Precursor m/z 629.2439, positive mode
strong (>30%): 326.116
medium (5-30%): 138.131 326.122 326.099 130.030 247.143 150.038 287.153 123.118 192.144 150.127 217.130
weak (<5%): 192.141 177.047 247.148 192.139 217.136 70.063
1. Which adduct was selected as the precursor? [2M+Na]+
2. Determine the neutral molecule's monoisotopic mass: 303.1271
3. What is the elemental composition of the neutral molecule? C17H18FNO3
4. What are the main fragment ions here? 326.116 C17H18FNNaO3+; 150.127 C10H16N+
5. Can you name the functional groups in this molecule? amide; phenol; benzene ring; aryl fluoride
6. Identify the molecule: N-[2-(2-fluorophenoxy)propyl]-2-(2-hydroxyphenyl)acetamide
7. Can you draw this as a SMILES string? CC(CNC(=O)Cc1ccccc1O)Oc1ccccc1F
8. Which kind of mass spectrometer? Bruker timsTOF Pro 2
9. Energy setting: 40 eV
10. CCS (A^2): 235.6
